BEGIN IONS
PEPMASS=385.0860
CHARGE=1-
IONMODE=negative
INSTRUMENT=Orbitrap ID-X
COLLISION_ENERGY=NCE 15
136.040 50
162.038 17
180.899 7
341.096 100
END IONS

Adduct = [M-H]-
Formula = C19H18N2O5S
Fragments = 341.096 C18H17N2O3S-; 162.038 C9H8NS-; 136.040 C7H6NO2-
Neutral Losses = CO2 (carbon dioxide) to 341.096
Rdbe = 12
Groups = amide; carbamate; thioether; benzene ring
Smiles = CSc1ccccc1C(=O)NCC1CN(c2ccc3c(c2)OCO3)C(=O)O1
